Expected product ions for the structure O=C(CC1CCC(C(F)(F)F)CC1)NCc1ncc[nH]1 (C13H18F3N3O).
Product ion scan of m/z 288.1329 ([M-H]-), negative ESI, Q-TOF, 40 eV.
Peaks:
96.0560 : 0.16 C4H6N3- / 168.0825 : 0.08 C9H11FNO- / 208.0954 : 1.00 C9H13F3NO-
